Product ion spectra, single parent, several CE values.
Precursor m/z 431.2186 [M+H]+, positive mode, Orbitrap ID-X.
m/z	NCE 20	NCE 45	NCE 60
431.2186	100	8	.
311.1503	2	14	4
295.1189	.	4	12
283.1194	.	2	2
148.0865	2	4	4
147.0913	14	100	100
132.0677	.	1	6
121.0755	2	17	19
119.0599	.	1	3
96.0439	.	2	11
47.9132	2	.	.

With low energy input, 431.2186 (C24H27N6O2+) is the prominent product ion; with high energy input, 147.0913 (C9H11N2+) is.
Question: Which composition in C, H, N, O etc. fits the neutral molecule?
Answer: C24H26N6O2
Question: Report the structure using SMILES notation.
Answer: COc1ccc(-c2cc3nc(C)cc(N4CCN(c5ccccn5)CC4)n3n2)cc1OC
